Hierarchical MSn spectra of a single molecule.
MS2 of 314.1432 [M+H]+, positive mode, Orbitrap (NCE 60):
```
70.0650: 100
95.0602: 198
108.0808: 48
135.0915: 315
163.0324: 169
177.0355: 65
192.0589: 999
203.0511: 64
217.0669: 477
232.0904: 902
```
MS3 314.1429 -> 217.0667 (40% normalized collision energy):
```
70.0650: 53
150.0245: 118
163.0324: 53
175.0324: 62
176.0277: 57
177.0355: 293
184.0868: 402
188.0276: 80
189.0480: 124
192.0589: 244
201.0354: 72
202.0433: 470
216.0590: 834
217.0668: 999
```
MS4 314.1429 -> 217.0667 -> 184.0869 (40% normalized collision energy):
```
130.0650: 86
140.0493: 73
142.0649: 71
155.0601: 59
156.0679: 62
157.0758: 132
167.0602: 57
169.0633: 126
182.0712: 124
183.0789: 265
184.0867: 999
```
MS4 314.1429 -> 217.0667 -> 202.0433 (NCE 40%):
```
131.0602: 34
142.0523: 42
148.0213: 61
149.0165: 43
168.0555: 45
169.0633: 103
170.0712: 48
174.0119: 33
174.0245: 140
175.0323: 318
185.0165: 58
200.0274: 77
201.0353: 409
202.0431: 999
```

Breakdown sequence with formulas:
C16H20N5S+ -(C5H9N2)-> C11H11N3S+ -(HS)-> C11H10N3+
C16H20N5S+ -(C5H9N2)-> C11H11N3S+ -(CH3)-> C10H8N3S+
{"formula": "C16H19N5S", "smiles": "CCc1cc2c(N3CC(Cn4cc(C)cn4)C3)ncnc2s1"}
